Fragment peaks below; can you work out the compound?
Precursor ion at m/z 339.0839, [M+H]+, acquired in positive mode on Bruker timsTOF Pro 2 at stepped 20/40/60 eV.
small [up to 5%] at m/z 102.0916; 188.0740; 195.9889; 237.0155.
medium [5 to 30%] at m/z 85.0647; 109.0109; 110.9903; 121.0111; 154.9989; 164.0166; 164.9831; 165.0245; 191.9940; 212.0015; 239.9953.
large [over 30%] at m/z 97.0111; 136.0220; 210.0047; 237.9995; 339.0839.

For [M+H]+ the neutral molecule weighs 339.0839 - 1.0073 = 338.0766.
109 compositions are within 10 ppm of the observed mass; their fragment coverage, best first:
C15H18N2O3S2 +2.2 ppm, 96%
C13H12F2N6OS +1.4 ppm, 69%
C11H17F2N4O2PS -3.4 ppm, 59%
C9H17F3N2O6S +2.0 ppm, 56%
The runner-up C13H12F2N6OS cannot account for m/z 191.9940, which C15H18N2O3S2 explains as C9H6NS2+.
C15H18N2O3S2 (+2.2 ppm, RDBE 8) gives the best fit to the product ions.
Subformula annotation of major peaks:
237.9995 C10H8NO2S2+, loss of C5H11NO
210.0047 C9H8NOS2+, loss of C6H11NO2
191.9940 C9H6NS2+, loss of C6H13NO3
165.0245 C8H7NOS+, loss of C7H12NO2S
164.0166 C8H6NOS+, loss of C7H13NO2S
136.0220 C7H6NS+, loss of C8H13NO3S
110.9903 C5H3OS+, loss of C10H16N2O2S
Cleaved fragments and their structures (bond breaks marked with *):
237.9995 *C(=O)CSCc1cc(-c2cccs2)on1
210.0047 *CSCc1cc(-c2cccs2)on1
165.0245 *Cc1cc(-c2cccs2)on1
164.0166 *Cc1cc(-c2cccs2)on1
Spectrum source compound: c1c(CSCC(=O)NC2CCOCC2)noc1-c1cccs1, C15H18N2O3S2.
